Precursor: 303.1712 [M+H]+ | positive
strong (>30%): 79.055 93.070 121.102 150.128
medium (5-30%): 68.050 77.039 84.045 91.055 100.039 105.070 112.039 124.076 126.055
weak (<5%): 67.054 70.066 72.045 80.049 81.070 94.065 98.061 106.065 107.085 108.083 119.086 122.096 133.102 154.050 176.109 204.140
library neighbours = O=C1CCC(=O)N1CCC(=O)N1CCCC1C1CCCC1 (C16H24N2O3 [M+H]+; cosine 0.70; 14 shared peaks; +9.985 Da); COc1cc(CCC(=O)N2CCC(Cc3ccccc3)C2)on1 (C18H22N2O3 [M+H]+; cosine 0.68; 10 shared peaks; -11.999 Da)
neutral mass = 302.1630
formula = C17H22N2O3
fragments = 150.128 C10H16N+, 121.102 C9H13+, 93.070 C7H9+
smiles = O=C(CCN1C(=O)CCC1=O)N1CC2C3C=CC(CC3)C2C1
instrument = Bruker timsTOF Pro 2
collision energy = 60 eV
ccs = 172.7
